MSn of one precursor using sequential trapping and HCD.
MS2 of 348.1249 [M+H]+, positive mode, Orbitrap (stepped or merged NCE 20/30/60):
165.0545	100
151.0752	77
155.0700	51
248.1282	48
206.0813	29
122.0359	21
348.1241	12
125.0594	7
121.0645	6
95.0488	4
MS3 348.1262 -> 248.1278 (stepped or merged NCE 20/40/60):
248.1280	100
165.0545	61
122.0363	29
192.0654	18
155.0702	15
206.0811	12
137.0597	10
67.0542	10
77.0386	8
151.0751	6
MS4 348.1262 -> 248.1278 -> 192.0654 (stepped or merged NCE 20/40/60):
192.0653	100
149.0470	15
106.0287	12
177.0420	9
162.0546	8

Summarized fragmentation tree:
C18H22NO4S+ -(C4H4OS)-> C14H18NO3+ -(C4H8)-> C10H10NO3+
What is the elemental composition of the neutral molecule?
C18H21NO4S
Resolved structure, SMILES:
COc1cc(OC)cc(C(=O)N2CCC(Oc3ccsc3)CC2)c1
